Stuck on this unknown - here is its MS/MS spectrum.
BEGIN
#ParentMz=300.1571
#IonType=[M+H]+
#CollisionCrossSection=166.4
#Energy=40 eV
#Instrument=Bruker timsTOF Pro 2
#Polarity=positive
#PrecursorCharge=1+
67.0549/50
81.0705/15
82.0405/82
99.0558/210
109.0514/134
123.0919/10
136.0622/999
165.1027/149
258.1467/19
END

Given [M+H]+, one obtains M = 300.1571 - 1.0073 = 299.1498 Da.
Formula: C14H17N7O, +1.2 ppm, RDBE 10 (one of 25 candidates at 10 ppm).
Fragment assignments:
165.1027 C9H13N2O+, loss of C5H5N5
136.0622 C5H6N5+, loss of C9H12N2O
99.0558 C4H7N2O+, loss of C10H11N5
67.0549 C5H7+, loss of C9H11N7O
Which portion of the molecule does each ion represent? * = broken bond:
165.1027 *C1CCC(Cc2nnc(C)o2)C1
136.0622 *Nc1nccn2cnnc12
99.0558 *Cc1nnc(C)o1
67.0549 *C1CCC(*)C1
We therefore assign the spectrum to Cc1nnc(CC2CCC(Nc3nccn4cnnc34)C2)o1, a compound of formula C14H17N7O.
